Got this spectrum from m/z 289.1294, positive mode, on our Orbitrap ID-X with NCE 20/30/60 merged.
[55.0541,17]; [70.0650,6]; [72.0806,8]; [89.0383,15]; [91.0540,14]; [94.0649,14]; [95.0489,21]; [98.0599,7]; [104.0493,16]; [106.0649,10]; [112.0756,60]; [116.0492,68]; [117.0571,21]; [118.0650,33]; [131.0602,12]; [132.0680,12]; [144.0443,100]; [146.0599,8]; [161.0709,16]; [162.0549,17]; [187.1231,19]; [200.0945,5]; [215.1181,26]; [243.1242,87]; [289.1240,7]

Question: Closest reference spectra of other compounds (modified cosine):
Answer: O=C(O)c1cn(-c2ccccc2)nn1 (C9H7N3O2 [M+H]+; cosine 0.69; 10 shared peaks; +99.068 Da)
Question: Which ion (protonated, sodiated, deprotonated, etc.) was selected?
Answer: [M+H]+
Question: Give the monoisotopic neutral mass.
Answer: 288.1222
Question: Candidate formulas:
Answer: C12H18F2N4S (+0.3 ppm), C14H16N4O3 (-0.4 ppm), C10H20F3N2O2P (+2.3 ppm), C11H17FN4O4 (-4.4 ppm); 16 CHNOPSFCl formulas within 5 ppm
Question: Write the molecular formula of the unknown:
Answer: C14H16N4O3
Question: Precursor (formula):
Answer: C14H17N4O3+
Question: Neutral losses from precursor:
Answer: CH2O2 (formic acid (or H2O + CO)) to 243.1242
Question: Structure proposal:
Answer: CC(C)C(NC(=O)c1cn(-c2ccccc2)nn1)C(=O)O
